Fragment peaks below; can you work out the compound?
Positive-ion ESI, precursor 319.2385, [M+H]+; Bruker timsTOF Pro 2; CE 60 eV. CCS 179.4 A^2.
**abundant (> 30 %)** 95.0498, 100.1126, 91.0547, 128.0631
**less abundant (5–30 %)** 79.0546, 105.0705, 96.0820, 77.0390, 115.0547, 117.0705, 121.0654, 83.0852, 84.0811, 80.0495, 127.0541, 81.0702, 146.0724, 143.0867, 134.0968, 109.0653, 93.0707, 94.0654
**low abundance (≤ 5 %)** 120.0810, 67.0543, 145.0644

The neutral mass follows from [M+H]+ as 319.2385 - 1.0073 = 318.2312 Da.
Candidates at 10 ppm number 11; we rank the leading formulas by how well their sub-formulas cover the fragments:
C19H30N2O2 +1.6 ppm, 98%
C15H26N8 +10.0 ppm, 74%
C12H27FN8O +6.4 ppm, 68%
C14H28F2N6 -9.8 ppm, 42%
Looks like C19H30N2O2 is the answer: fragments fit, +1.6 ppm, RDBE 6.
Here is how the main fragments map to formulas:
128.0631 C10H8+, loss of C9H23N2O2
100.1126 C6H14N+, loss of C13H17NO2
95.0498 C6H7O+, loss of C13H24N2O
91.0547 C7H7+, loss of C12H24N2O2
79.0546 C6H7+, loss of C13H24N2O2
Which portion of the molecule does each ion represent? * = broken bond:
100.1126 *N1CCCC(C)C1
95.0498 *C(*)c1ccc(C)o1
Our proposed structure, Cc1ccc(C2CCCCCN2CC(=O)N2CCCC(C)C2)o1, matches the formula C19H30N2O2.
